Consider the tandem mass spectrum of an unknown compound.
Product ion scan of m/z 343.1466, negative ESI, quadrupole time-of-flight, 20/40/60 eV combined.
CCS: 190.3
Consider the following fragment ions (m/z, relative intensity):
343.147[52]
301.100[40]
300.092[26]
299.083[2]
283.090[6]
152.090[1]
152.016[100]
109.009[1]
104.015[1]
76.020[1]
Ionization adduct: [M-H]-. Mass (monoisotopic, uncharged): 344.1536. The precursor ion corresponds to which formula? C19H20FN2O3-. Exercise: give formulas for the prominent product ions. 301.100 C16H14FN2O3-; 300.092 C16H13FN2O3-; 283.090 C16H12FN2O2-; 152.016 C7H3FNO2-. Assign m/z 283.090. C16H12FN2O2-. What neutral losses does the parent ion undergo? C3H6 (propene) to 301.100. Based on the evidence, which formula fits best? C19H21FN2O3. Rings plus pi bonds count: 10. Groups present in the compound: amide; benzene ring; aryl fluoride. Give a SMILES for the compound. CC(=O)NCc1ccc(C(=O)Nc2cc(F)ccc2OC(C)C)cc1.
